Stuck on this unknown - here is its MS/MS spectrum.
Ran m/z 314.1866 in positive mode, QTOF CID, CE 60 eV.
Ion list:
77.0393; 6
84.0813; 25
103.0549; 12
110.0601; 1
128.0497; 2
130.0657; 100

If [M+H]+ is correct, the neutral compound is 314.1866 - 1.0073 = 313.1793 Da.
Elemental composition C18H23N3O2 (+0.9 ppm, RDBE 9), picked from 26 formulas within 10 ppm.
My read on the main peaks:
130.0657 C9H8N+, loss of C9H16N2O2
84.0813 C5H10N+, loss of C13H14N2O2; tetrahydropyridinium (piperidine type)
77.0393 C6H5+, loss of C12H19N3O2; phenyl
Answer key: 2-{1-[3-(1H-indol-1-yl)propanoyl]piperidin-2-yl}acetamide (C18H23N3O2); SMILES NC(=O)CC1CCCCN1C(=O)CCn1ccc2ccccc21
